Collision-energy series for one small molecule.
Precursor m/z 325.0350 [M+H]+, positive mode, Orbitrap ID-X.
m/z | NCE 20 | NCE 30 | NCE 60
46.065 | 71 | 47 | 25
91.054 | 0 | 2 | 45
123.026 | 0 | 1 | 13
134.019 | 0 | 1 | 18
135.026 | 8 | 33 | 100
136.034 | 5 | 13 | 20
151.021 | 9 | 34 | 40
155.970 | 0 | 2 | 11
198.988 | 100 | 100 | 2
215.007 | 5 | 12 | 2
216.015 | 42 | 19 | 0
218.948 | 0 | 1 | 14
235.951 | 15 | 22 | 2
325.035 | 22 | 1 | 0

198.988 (C8H7O2S2+) dominates at low energy and 135.026 (C8H7S+) at high energy.
{"fragments": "235.951 C6H6NO3S3+; 218.948 C6H5NO2S3+; 216.015 C8H10NO2S2+; 198.988 C8H7O2S2+; 155.970 C6H4OS2+; 136.034 C8H8S+; 135.026 C8H7S+; 134.019 C8H6S+", "formula": "C10H16N2O4S3", "smiles": "CCNC1CC(C)S(=O)(=O)c2sc(S(N)(=O)=O)cc21", "name": "dorzolamide"}
